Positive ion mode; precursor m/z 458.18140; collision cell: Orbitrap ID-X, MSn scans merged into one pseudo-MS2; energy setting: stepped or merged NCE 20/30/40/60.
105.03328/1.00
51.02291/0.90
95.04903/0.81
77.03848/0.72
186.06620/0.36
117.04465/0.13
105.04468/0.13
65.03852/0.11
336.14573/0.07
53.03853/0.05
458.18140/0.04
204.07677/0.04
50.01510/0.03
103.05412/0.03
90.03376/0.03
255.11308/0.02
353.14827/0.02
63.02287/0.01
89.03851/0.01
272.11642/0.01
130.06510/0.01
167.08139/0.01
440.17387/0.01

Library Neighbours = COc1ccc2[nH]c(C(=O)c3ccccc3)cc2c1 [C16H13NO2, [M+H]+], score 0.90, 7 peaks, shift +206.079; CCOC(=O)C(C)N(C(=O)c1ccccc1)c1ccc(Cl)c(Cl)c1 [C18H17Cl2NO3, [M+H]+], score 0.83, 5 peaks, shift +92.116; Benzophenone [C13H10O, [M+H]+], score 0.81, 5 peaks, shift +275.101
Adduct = [M+H]+
Formula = C25H23N5O4
Fragments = 336.14573 C18H18N5O2+; 186.06620 C10H8N3O+; 117.04465 C7H5N2+; 105.03328 C7H5O+; 77.03848 C6H5+
Groups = amide; methoxy; benzene ring
Smiles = COc1cc(NC(=O)c2nn(-c3ccccc3)nc2C)c(OC)cc1NC(=O)c1ccccc1
